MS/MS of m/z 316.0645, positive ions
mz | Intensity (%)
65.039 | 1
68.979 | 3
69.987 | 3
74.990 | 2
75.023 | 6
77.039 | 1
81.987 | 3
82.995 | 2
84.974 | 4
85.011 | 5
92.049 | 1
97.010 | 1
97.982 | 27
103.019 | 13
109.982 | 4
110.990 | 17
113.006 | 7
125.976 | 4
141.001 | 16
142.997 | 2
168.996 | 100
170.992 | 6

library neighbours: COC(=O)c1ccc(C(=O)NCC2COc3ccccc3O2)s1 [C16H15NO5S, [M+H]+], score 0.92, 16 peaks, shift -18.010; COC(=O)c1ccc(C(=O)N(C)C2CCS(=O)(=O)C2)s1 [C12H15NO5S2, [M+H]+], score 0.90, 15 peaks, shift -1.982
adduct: [M+H-NH3]+
formula: C16H16N2O4S
fragments: 168.996 C7H5O3S+; 141.001 C6H5O2S+; 110.990 C5H3OS+; 103.019 C7H3O+; 97.982 C4H2OS+
smiles: COC(=O)c1ccc(C(=O)N(CCC(N)=O)c2ccccc2)s1
instrument: Bruker timsTOF Pro 2
collision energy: 60 eV
ccs: 167.5
